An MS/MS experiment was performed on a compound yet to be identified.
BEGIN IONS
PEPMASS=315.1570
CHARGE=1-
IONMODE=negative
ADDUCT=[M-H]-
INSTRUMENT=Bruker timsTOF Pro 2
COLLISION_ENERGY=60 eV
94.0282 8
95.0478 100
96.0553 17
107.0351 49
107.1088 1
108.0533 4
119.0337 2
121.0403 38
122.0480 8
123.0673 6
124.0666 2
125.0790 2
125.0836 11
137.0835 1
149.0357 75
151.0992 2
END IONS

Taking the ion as [M-H]-, the neutral mass is 315.1570 + 1.0073 = 316.1643 Da.
Taking C15H20N6O2 from the 30 candidates at 10 ppm (-1.6 ppm error, RDBE 9).
Working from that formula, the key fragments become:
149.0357 C7H5N2O2-, loss of C8H14N4
125.0836 C5H9N4-, loss of C10H10N2O2
123.0673 C5H7N4-, loss of C10H12N2O2
121.0403 C6H5N2O-, loss of C9H14N4O
107.0351 C4H3N4-, loss of C11H16N2O2
96.0553 C4H6N3-, loss of C11H13N3O2
94.0282 C5H4NO-, loss of C10H15N5O
Observed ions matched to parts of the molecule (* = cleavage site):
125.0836 *N(C)Cc1nnc(C)n1*
123.0673 *N(C)Cc1nnc(C)n1*
Result: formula C15H20N6O2, SMILES COc1ccc(NC(=O)C2Cn3c(C)nnc3CN2C)c(C)n1
